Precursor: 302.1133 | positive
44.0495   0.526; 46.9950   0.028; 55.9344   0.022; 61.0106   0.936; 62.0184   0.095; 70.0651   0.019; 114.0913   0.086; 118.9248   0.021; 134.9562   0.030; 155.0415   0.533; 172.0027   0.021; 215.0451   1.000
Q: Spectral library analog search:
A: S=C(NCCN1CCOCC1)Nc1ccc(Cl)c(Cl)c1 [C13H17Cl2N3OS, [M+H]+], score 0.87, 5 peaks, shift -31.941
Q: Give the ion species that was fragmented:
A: [M+H]+
Q: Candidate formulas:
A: C13H17F2N3OS (-0.1 ppm), C11H19F3NO3P (+1.9 ppm), C10H16ClN7O2 (+2.1 ppm); 17 CHNOPSFCl formulas within 5 ppm
Q: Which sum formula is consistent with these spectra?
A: C13H17F2N3OS
Q: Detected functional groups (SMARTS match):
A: tertiary amine, aniline nitrogen, benzene ring, morpholine, aryl fluoride
Q: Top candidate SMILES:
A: O1CCN(CCNC(=S)Nc2cc(F)cc(F)c2)CC1
Q: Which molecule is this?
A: 1-(3,5-difluorophenyl)-3-[2-(morpholin-4-yl)ethyl]thiourea
Q: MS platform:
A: Orbitrap ID-X
Q: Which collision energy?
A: NCE 60%
